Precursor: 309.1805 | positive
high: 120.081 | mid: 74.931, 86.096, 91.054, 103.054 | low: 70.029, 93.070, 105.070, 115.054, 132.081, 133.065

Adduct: [M+H]+
Neutral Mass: 308.1736
Formula: C16H24N2O4
Precursor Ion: C16H25N2O4+
Fragments: 120.081 C8H10N+; 103.054 C8H7+; 86.096 C5H12N+
Np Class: Amino acids and Peptides; Small peptides
Groups: carboxylic acid; amide; alcohol; primary amine; benzene ring
Smiles: CC(C)CC(NC(=O)C(O)C(N)Cc1ccccc1)C(=O)O
Name: Bestatin
Main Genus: Streptomyces
Instrument: Orbitrap ID-X
Collision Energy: NCE 60%
